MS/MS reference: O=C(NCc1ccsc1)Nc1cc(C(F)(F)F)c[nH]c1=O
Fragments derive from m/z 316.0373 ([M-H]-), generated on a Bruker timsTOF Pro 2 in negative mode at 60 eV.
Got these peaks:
157.022,1.00 C6H3F2N2O-
183.001,0.36 C7HF2N2O2-
203.008,0.25 C7H2F3N2O2-
135.000,0.20
177.028,0.20 C6H4F3N2O-
107.005,0.17
89.999,0.10 C5NO-
137.016,0.09 C6H2FN2O-
117.009,0.05 C6HN2O-
89.015,0.05 C5HN2-
155.005,0.04 C6HF2N2O-
127.011,0.03 C5HF2N2-
100.000,0.03
Collision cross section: 242.1
